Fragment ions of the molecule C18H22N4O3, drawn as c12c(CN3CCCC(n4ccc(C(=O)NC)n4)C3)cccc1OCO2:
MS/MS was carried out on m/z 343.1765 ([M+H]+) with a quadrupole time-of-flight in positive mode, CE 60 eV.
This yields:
m/z, height, label
77.039, 45, C6H5+
79.055, 20, C6H7+
105.034, 17, C7H5O+
135.045, 100, C8H7O2+
